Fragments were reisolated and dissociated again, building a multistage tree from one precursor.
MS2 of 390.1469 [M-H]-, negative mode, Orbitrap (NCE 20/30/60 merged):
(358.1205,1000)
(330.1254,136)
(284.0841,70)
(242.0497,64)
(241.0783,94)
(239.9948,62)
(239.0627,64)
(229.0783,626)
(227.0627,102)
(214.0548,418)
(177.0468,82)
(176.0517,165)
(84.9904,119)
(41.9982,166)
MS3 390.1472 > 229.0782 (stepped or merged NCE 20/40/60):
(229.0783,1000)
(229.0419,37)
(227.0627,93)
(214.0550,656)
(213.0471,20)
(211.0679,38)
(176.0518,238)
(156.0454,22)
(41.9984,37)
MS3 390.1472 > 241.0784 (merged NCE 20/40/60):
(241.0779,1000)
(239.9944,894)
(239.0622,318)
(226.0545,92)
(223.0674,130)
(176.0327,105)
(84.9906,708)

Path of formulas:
C19H21FN3O5- -(C6H11NO4)-> C13H10FN2O-
C19H21FN3O5- -(C5H11NO4)-> C14H10FN2O-
formula: C19H22FN3O5
name: METHYL 4-{[1-(ETHOXYCARBONYL)PIPERIDIN-4-YL]AMINO}-6-FLUORO-2-OXO-1,2-DIHYDROQUINOLINE-3-CARBOXYLATE
smiles: CCOC(=O)N1CCC(Nc2c(C(=O)OC)c(=O)[nH]c3ccc(F)cc23)CC1
